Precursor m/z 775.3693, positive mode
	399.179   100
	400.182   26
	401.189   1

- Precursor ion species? [2M+Na]+
- Give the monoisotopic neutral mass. 376.1899
- From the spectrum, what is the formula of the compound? C22H24N4O2
- Exercise: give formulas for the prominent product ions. 399.179 C22H24N4NaO2+
- MS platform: Bruker timsTOF Pro 2
- Collision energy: 20/40/60 eV combined
- CCS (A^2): 274.9
